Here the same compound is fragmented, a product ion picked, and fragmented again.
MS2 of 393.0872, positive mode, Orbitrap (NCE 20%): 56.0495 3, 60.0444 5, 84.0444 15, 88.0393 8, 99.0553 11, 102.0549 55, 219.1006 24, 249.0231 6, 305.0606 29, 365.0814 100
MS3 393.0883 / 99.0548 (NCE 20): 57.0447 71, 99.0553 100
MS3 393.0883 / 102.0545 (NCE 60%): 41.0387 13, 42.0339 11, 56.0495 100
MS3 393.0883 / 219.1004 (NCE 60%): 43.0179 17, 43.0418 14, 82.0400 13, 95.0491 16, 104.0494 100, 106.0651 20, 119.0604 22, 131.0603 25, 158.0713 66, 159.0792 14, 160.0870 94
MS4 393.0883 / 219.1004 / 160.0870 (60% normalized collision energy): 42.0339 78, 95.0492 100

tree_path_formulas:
C16H15ClFN6O3+, minus C12H7ClFN5O gives C4H8NO2+
- Which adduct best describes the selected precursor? [M+H]+
- Elemental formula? C16H14ClFN6O3
- Which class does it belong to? Organoheterocyclic compounds > Azoles > Tetrazoles
- Deduced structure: NC(CC(=O)O)Cn1nnc(-c2ccc(Oc3ncc(Cl)cc3F)cc2)n1
